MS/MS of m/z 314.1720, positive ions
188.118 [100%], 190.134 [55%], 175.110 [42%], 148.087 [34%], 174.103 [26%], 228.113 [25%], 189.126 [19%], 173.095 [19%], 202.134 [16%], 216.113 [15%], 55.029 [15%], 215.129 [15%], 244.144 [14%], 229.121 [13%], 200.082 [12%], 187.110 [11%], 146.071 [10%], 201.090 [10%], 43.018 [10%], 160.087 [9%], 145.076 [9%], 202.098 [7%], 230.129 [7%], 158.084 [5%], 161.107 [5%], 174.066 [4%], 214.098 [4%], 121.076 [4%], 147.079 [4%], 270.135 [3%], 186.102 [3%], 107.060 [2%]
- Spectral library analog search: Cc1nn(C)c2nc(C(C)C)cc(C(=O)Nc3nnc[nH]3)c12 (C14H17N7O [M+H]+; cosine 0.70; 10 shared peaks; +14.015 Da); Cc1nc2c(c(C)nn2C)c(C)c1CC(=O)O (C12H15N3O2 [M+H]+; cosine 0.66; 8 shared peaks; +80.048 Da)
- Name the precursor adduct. [M+H]+
- Computed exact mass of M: 313.1651
- Based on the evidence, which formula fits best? C15H19N7O
- What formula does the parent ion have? C15H20N7O+
- Candidate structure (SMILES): CC(C)c1nc2cc(NC(=O)CCn3cnnn3)ccc2n1C
- Instrument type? Orbitrap ID-X
- Energy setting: 60% (normalized)
